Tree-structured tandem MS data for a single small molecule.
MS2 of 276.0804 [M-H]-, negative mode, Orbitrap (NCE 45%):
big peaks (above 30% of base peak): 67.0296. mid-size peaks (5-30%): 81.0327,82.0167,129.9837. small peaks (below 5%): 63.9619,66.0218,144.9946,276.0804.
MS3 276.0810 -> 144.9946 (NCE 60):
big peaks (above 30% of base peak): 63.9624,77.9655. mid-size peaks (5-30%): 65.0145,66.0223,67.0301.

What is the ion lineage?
C13H14N3O2S- -(C10H11)-> C3H3N3O2S-
{"formula": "C13H15N3O2S", "smiles": "O=S(=O)(NC1CCCc2ccccc21)c1cn[nH]c1"}
